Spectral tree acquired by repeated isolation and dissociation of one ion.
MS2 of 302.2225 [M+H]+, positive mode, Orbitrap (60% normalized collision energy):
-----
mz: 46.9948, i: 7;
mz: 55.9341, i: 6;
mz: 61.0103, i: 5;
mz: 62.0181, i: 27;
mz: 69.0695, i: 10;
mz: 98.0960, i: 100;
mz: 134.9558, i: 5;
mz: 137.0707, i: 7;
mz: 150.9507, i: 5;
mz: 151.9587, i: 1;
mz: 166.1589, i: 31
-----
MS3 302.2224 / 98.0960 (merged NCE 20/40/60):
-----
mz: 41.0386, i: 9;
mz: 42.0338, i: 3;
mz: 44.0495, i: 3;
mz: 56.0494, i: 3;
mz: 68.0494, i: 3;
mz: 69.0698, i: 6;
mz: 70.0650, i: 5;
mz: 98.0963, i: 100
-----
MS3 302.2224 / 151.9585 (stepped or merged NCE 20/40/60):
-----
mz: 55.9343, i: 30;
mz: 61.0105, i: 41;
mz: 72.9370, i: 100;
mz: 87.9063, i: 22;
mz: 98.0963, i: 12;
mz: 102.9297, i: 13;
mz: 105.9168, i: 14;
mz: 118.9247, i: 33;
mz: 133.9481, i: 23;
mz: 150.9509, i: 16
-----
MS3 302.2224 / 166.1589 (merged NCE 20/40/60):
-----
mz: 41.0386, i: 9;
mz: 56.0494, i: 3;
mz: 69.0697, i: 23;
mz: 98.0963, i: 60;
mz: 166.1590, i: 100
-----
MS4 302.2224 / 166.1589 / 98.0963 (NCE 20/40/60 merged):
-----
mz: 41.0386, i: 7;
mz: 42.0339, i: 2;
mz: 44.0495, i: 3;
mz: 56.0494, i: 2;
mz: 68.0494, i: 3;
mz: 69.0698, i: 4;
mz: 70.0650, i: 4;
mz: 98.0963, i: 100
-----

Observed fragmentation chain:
C18H28N3O+, minus C12H16N2O gives C6H12N+
C18H28N3O+, minus C7H8N2O gives C11H20N+, minus C5H8 gives C6H12N+
Molecular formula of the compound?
C18H27N3O
Inferred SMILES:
O=c1ccc(C2CC2)nn1CC1CCN(C2CCCC2)CC1
